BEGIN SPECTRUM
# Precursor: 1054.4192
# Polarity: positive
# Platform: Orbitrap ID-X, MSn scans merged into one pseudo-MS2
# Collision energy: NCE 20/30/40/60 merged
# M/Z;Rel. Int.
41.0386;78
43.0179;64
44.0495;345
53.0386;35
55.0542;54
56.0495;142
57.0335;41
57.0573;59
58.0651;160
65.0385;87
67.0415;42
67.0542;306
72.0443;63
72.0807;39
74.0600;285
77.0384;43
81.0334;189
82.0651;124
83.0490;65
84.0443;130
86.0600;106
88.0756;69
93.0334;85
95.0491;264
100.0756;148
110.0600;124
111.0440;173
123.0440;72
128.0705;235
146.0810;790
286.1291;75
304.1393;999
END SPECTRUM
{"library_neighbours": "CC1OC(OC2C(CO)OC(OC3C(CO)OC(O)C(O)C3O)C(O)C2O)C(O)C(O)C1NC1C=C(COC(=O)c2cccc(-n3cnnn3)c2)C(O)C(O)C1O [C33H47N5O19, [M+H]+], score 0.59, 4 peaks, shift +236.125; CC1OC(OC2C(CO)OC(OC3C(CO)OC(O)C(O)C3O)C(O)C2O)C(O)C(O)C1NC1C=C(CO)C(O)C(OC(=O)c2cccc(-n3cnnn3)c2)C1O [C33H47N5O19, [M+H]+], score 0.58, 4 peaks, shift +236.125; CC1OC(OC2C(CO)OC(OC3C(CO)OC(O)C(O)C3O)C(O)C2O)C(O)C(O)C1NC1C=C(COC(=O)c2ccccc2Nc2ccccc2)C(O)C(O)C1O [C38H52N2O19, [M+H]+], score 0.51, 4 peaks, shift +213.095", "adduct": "[M+H]+", "formula": "C42H71NO29", "fragments": "123.0440 C7H7O2+, 111.0440 C6H7O2+, 95.0491 C6H7O+, 93.0334 C6H5O+, 81.0334 C5H5O+, 67.0542 C5H7+, 65.0385 C5H5+, 41.0386 C3H5+", "smiles": "CC(C)CC(=O)OC1OC(CO)C(OC2OC(C)C(NC3C=C(CO)C(OC4OC(CO)C(OC5OC(CO)C(OC6OC(CO)C(O)C(O)C6O)C(O)C5O)C(O)C4O)C(O)C3O)C(O)C2O)C(O)C1O"}
